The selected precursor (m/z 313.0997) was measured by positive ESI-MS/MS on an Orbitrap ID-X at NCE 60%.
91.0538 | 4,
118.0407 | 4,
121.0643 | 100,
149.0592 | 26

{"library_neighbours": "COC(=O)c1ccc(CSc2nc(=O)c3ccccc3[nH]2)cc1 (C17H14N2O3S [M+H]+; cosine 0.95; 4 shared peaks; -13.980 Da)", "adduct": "[M+H]+", "candidate_formulas": "C9H20N4O4S2 (-0.6 ppm), C19H17ClO2 (+2.3 ppm), C17H16N2O2S (-2.6 ppm), C11H18ClF5O2 (+2.8 ppm), C11H15F3N2O5 (-2.8 ppm); 30 CHNOPSFCl formulas within 5 ppm", "formula": "C17H16N2O2S", "fragments": "149.0592 C9H9O2+; 121.0643 C8H9O+; 91.0538 C7H7+", "smiles": "COC(=O)c1ccc(CSc2nc(C)cc(C)c2C#N)cc1"}
